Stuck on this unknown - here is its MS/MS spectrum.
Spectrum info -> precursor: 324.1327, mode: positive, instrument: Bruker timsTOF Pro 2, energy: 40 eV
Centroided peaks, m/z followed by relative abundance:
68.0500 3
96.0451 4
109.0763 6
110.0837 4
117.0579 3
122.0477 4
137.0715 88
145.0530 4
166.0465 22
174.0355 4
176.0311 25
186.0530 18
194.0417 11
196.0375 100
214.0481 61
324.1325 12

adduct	[M+H]+
neutral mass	323.1245
precursor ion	C16H17F3N3O+
fragments	214.0481 C10H7F3NO+, 196.0375 C10H5F3N+, 137.0715 C7H9N2O+
formula	C16H16F3N3O
rdbe	9
groups	amide, benzene ring, pyrazole, trifluoromethyl
smiles	Cc1nn(C)c(C)c1C(=O)N1CCc2c1cccc2C(F)(F)F
name	4-(trifluoromethyl)-1-(1,3,5-trimethyl-1H-pyrazole-4-carbonyl)-2,3-dihydro-1H-indole
